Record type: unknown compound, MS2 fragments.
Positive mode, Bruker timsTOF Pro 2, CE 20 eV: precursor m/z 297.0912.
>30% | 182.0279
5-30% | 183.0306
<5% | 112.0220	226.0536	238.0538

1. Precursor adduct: [M+H]+
2. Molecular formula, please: C13H16N2O4S
3. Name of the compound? (2R)-1-[5-(acetamidomethyl)thiophene-2-carbonyl]pyrrolidine-2-carboxylic acid
4. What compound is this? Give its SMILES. CC(=O)NCc1ccc(C(=O)N2CCCC2C(=O)O)s1
